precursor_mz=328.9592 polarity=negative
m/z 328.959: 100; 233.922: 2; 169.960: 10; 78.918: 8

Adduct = [M-H]-
Formula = C11H11BrN2O3S
Precursor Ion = C11H10BrN2O3S-
Fragments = 169.960 C6H5BrN-; 78.918 Br-
Smiles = Cc1noc(C)c1S(=O)(=O)Nc1ccc(Br)cc1
Name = N-(4-Bromophenyl)-3,5-dimethyl-4-isoxazolesulfonamide
Instrument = Orbitrap ID-X
Collision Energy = NCE 20
